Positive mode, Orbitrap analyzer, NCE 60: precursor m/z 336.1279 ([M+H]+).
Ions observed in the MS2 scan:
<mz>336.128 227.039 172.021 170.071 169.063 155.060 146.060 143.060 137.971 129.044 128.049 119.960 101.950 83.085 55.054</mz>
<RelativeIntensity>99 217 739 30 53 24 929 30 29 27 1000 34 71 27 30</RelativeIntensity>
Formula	C18H17N5S
Name	2-(3-cyclohexyl[1,2,4]triazolo[3,4-b][1,3,4]thiadiazol-6-yl)quinoline
Smiles	c1ccc2nc(-c3nn4c(C5CCCCC5)nnc4s3)ccc2c1
